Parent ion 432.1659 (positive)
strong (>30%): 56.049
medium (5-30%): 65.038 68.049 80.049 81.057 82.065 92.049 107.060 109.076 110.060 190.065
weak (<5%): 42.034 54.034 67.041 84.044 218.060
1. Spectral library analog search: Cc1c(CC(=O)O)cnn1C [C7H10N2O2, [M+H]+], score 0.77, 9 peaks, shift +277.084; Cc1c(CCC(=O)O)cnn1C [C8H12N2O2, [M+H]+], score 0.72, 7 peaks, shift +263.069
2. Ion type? [M+H]+
3. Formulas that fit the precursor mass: C15H25N7O6S (-0.2 ppm), C20H25ClF3N3O2 (-0.3 ppm), C23H21N5O4 (-1.7 ppm); 83 CHNOPSFCl formulas within 5 ppm
4. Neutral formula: C23H21N5O4
5. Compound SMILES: COC(=O)c1cccc(C#Cc2cccc(NC(=O)N3CCn4nnc(CO)c4C3)c2)c1
6. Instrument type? Orbitrap ID-X
7. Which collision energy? 60% (normalized)
